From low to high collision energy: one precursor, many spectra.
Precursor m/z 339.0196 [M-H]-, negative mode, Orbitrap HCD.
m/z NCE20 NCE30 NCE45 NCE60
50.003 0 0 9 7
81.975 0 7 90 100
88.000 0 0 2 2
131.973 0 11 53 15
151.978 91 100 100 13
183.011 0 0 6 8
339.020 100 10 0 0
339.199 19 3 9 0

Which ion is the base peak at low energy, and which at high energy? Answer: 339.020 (C10H10F3N4O2S2-) and 81.975 (C3NS-), respectively.
fragments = 151.978 C4HF3NS-, 131.973 C4F2NS-, 81.975 C3NS-
formula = C10H11F3N4O2S2
smiles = Cc1cnn(C)c1S(=O)(=O)NCc1nc(C(F)(F)F)cs1
